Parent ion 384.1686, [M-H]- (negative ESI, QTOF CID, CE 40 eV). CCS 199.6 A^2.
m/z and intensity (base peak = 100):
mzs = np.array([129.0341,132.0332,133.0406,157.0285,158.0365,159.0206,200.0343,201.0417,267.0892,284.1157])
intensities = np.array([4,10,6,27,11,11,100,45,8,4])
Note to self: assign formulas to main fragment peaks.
267.0892 C14H11N4O2-, 201.0417 C9H5N4O2-, 159.0206 C8H3N2O2-, 158.0365 C8H4N3O-, 133.0406 C7H5N2O-
What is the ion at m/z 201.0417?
C9H5N4O2-
State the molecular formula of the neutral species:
C19H23N5O4
Identify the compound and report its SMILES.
CC(C)(C)OC(=O)NC1(c2noc(-c3cccc4[nH]c(=O)[nH]c34)n2)CCCC1
What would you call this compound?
tert-butyl N-{1-[5-(2-oxo-2,3-dihydro-1H-1,3-benzodiazol-4-yl)-1,2,4-oxadiazol-3-yl]cyclopentyl}carbamate
